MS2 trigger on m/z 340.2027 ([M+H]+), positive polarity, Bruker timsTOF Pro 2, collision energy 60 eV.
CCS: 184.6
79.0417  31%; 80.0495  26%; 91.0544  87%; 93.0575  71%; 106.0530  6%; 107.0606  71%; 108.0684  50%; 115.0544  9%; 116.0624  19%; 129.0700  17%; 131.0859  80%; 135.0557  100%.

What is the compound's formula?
C20H25N3O2
Give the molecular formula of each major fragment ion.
135.0557 C7H7N2O+; 131.0859 C10H11+; 107.0606 C6H7N2+; 93.0575 C6H7N+; 91.0544 C7H7+
What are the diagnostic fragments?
91.0544 = benzyl/tropylium
What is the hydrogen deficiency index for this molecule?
10
Connectivity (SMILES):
O=C(NCc1ccncc1)N(CCCO)C1CCCc2ccccc21
